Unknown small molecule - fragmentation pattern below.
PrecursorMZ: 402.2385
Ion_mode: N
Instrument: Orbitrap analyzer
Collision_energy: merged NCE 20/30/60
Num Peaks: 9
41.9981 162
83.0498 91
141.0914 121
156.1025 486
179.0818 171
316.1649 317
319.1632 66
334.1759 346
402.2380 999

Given [M-H]-, one obtains M = 402.2385 + 1.0073 = 403.2458 Da.
5 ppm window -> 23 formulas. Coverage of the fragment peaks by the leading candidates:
C15H30FN9O3 +0.5 ppm, 80%
C16H34N7O3P -0.7 ppm, 80%
C12H31F2N9O4 -2.3 ppm, 87%
C22H33N3O4 -3.3 ppm, 96%
C13H35FN7O4P -3.6 ppm, 87%
Highest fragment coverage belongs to C22H33N3O4, which deviates by -3.3 ppm and has RDBE 8.
Proposed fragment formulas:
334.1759 C17H24N3O4-, loss of C5H8
316.1649 C17H22N3O3-, loss of C5H10O
179.0818 C9H11N2O2-, loss of C13H21NO2
156.1025 C8H14NO2-, loss of C14H18N2O2
141.0914 C8H13O2-, loss of C14H19N3O2
83.0498 C5H7O-, loss of C17H25N3O3
41.9981 CNO-, loss of C21H32N2O3; cyanate
The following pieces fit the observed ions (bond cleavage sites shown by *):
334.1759 *OC(=O)C(NCc1ccc(CCC(=O)NO)nc1)C1CCCCC1
316.1649 *C(=O)C(NCc1ccc(CCC(=O)NO)nc1)C1CCCCC1
179.0818 *Cc1ccc(CCC(=O)NO)nc1
141.0914 *OC(=O)C(*)C1CCCCC1
It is HDAC-IN-3, C22H33N3O4; SMILES string O=C(CCc1ccc(CNC(C(=O)OC2CCCC2)C2CCCCC2)cn1)NO.
